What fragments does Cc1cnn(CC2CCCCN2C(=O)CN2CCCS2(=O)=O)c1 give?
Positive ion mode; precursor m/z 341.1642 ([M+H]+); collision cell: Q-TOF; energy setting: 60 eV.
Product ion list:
peaks = {98.097: (100, "C6H12N+"), 245.058: 13, 95.038: 12, 271.098: 9, 118.998: 7}
